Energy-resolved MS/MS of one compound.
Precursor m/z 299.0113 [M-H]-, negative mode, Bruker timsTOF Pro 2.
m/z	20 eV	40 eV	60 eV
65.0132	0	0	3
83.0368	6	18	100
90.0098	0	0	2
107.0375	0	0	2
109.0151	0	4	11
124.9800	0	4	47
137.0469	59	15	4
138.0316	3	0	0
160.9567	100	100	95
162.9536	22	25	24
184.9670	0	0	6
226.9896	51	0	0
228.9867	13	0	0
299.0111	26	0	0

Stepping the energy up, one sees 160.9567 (C6H3Cl2O-) lose its lead to 83.0368 (C2H3N4-).
fragments: 160.9567 C6H3Cl2O-, 137.0469 C5H5N4O-, 124.9800 C6H2ClO-, 109.0151 C3HN4O-, 83.0368 C2H3N4-
formula: C11H10Cl2N4O2
smiles: c1nnc(NC(=O)C(C)Oc2cccc(Cl)c2Cl)[nH]1
